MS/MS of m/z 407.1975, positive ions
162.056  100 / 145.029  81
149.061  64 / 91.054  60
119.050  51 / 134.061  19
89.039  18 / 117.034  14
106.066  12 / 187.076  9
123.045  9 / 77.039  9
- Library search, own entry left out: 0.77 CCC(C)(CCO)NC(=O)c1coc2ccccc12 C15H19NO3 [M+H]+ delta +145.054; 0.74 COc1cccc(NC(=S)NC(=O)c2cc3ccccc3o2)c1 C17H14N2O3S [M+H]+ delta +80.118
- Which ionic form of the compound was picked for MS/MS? [M+H]+
- Predicted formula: C24H26N2O4
- Which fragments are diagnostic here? 91.054 = benzyl/tropylium; 77.039 = phenyl
- Unsaturation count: 13
- Which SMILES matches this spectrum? C1CCCC12CN(C(=O)c1ccc(CC(N)=O)cc1)Cc1cc3c(cc12)OCCO3
- MS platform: Bruker timsTOF Pro 2
- Collision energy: 60 eV
- Collision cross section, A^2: 205.1
